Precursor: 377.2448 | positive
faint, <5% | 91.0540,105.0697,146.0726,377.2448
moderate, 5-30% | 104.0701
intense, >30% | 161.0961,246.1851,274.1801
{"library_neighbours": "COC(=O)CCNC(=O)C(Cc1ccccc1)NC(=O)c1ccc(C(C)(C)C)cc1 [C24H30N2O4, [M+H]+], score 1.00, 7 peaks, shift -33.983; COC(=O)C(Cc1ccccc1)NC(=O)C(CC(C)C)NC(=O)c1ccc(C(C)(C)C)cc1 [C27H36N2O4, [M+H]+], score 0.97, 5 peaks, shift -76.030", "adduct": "[M+H]+", "candidate_formulas": "C18H33FN2O5 (+0.5 ppm), C19H37O5P (-0.9 ppm), C21H32N2O4 (+3.5 ppm); 16 CHNOPSFCl formulas within 5 ppm", "formula": "C21H32N2O4", "precursor_ion": "C21H33N2O4+", "rdbe": "7", "groups": "ester; amide; methoxy; benzene ring", "smiles": "COC(=O)CCNC(=O)C(CC(C)C)NC(=O)c1ccc(C(C)(C)C)cc1", "instrument": "Orbitrap ID-X", "collision_energy": "merged NCE 15/20/60"}
